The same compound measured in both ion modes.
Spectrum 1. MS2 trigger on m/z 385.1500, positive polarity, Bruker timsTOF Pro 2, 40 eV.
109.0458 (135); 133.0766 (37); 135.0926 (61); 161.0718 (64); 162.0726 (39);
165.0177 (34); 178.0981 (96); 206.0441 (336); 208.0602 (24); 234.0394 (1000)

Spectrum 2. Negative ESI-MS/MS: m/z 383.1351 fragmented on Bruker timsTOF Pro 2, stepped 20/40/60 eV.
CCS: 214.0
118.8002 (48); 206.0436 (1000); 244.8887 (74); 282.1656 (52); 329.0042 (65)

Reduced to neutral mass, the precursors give 384.1427 from 385.1500 as [M+H]+, 384.1424 from 383.1351 as [M-H]-.
- Which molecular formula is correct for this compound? C20H21FN4OS
- Which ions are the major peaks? from the [M+H]+ precursor, 234.0394 C12H9FNOS+, 206.0441 C11H9FNS+, 178.0981 C9H12N3O+, 161.0718 C9H9N2O+, 109.0458 C7H6F+
- Candidate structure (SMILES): Cc1nc(Cc2ccc(F)cc2)sc1C(=O)N1CCCC(c2ccn[nH]2)C1
